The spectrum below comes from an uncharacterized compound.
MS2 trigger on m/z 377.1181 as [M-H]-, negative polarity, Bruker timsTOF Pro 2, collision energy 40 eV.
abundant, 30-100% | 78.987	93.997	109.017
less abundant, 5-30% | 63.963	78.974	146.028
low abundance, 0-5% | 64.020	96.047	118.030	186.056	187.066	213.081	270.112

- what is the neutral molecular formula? C18H22N2O5S
- Structure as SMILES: COc1ccc(C(NC(=O)c2ccc(CNS(C)(=O)=O)o2)C2CC2)cc1
- What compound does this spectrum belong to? N-[cyclopropyl(4-methoxyphenyl)methyl]-5-(methanesulfonamidomethyl)furan-2-carboxamide
